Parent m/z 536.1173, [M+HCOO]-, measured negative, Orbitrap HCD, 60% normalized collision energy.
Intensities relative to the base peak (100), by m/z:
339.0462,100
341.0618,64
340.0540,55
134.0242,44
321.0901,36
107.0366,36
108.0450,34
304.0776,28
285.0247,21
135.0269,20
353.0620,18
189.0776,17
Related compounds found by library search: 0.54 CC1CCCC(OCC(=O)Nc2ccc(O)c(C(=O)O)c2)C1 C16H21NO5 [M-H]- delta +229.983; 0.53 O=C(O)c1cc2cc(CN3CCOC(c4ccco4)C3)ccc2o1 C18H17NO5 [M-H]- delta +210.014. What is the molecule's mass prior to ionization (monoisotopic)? 491.1183. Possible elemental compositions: C15H31ClN5O5PS2 (-0.4 ppm), C23H16ClF2N9 (+1.2 ppm), C25H22ClN5O2S (+1.7 ppm), C13H23ClFN7O10 (+2.4 ppm), C20H22N5O8P (-3.1 ppm); 200 CHNOPSFCl formulas within 5 ppm. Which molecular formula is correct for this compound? C25H22ClN5O2S. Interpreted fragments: 108.0450 C6H6NO-. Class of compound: Organoheterocyclic compounds > Thienodiazepines. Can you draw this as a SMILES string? Cc1sc2c(c1C)C(c1ccc(Cl)cc1)=NC(CC(=O)Nc1ccc(O)cc1)c1nnc(C)n1-2. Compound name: birabresib.
